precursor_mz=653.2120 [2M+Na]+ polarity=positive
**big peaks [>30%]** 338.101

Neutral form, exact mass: 315.1107. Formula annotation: C17H17NO5. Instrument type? Bruker timsTOF Pro 2. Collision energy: 20 eV. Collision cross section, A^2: 248.7.
